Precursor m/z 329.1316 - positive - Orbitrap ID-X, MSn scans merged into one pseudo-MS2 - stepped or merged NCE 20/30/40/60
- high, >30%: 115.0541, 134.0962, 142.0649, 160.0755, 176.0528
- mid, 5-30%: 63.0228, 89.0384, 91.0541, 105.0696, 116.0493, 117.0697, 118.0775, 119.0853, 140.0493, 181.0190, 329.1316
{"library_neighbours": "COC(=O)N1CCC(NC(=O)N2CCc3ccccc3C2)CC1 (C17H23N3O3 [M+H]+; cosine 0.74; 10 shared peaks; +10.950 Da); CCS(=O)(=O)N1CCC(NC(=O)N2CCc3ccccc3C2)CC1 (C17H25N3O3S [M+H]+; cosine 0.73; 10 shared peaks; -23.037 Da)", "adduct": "[M+H]+", "formula": "C18H20N2O2S", "smiles": "COc1ccc(OC)c(NC(=S)N2CCc3ccccc3C2)c1", "name": "N-(2,5-dimethoxyphenyl)-3,4-dihydro-2(1H)-isoquinolinecarbothioamide"}
